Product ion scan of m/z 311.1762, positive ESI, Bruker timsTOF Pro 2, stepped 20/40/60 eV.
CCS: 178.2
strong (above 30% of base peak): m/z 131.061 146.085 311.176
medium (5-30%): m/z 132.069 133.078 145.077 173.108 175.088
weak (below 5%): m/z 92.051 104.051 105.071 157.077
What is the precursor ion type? [M+H]+. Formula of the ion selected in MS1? C19H23N2O2+. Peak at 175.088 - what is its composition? C10H11N2O+. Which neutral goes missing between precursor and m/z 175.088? C9H12O. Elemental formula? C19H22N2O2. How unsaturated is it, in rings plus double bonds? 10. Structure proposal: c1cc(OCC(O)Cn2c(C)nc3ccccc32)c(C)cc1C.
